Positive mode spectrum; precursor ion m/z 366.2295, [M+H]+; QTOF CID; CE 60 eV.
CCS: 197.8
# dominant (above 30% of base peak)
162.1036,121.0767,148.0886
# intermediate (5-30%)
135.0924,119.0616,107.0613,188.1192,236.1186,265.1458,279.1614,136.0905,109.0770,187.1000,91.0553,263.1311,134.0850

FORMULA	C21H27N5O
RDBE	11
SMILES	Cc1ccc(-c2nn3c(N4CCN(CCO)CC4)cc(C)nc3c2C)cc1
